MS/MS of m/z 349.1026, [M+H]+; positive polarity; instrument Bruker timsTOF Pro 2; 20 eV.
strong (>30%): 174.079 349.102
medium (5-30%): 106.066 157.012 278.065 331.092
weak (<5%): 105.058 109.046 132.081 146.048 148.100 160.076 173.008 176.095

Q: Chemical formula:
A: C17H17FN2O3S
Q: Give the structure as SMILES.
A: Cc1cc(F)cc(S(=O)(=O)NC2CCN(c3ccccc3)C2=O)c1
